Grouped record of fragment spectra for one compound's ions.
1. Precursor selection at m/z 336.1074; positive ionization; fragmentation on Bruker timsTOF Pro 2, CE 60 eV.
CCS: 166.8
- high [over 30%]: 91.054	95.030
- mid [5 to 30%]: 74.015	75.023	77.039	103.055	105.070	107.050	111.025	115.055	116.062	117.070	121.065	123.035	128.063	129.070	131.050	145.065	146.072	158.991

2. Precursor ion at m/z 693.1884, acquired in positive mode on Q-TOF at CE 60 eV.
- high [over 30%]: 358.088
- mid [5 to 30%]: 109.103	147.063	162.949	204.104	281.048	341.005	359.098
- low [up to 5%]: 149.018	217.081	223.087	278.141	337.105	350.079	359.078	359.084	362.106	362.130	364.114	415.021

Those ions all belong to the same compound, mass 335.1001 from 336.1074 as [M+H]+; 335.0996 from 693.1884 as [2M+Na]+.
FORMULA: C17H18FNO3S
FRAGMENTS: from the [2M+Na]+ precursor, 358.088 C17H18FNNaO3S+; 109.103 C8H13+
NAME: 1-(2-fluorobenzenesulfonyl)-3-(2-methoxyphenyl)pyrrolidine
SMILES: COc1ccccc1C1CCN(S(=O)(=O)c2ccccc2F)C1
